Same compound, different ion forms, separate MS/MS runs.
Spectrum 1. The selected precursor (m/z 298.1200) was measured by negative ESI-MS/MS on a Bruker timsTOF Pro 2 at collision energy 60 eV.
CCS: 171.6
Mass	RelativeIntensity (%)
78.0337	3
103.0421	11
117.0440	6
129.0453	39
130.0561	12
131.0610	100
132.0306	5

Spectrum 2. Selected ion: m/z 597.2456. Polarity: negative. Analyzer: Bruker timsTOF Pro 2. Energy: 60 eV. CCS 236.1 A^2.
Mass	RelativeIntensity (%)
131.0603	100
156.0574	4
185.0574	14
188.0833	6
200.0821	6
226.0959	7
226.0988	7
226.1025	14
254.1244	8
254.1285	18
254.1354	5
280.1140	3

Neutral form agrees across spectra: 299.1273 from 298.1200 as [M-H]-; 299.1264 from 597.2456 as [2M-H]-.
FORMULA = C16H17N3O3
FRAGMENTS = from the [M-H]- precursor, 131.0610 C8H7N2-, 129.0453 C8H5N2-, 117.0440 C7H5N2-, 78.0337 C5H4N-
SMILES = Cc1cn2cc(C(=O)NC3CC3C3CC3C(=O)O)ccc2n1
